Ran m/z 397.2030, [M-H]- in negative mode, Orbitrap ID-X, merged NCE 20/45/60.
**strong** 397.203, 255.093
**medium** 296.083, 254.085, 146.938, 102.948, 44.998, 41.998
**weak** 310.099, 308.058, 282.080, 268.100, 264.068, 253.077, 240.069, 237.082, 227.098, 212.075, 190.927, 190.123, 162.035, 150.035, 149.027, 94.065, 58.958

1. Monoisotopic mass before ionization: 398.2118
2. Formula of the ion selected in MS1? C22H26FN4O2-
3. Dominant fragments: 227.098 C14H12FN2-; 212.075 C13H9FN2-; 41.998 CNO-
4. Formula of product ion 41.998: CNO-
5. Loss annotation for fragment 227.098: C8H14N2O2
6. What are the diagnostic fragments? 41.998 = cyanate
7. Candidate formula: C22H27FN4O2
8. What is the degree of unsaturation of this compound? 11
9. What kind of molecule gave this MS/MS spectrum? Organoheterocyclic compounds > Indoles and derivatives > Indolines
10. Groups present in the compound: amide; lactam; tertiary amine; benzene ring; aryl fluoride
11. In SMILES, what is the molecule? CCN(CC)CCNC(=O)c1c(C)[nH]c(C=C2C(=O)Nc3ccc(F)cc32)c1C
12. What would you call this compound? Sunitinib
